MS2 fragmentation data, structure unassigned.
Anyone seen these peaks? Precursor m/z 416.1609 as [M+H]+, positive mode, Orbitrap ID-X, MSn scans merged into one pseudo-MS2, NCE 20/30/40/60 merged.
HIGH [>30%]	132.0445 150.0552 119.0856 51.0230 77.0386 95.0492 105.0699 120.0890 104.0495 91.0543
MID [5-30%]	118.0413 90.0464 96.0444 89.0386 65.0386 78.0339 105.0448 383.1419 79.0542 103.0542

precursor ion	C24H22N3O4+
formula	C24H21N3O4
rdbe	16
smiles	O=C(NO)c1ccc(Cn2c(=O)n(CCc3ccccc3)c(=O)c3ccccc32)cc1
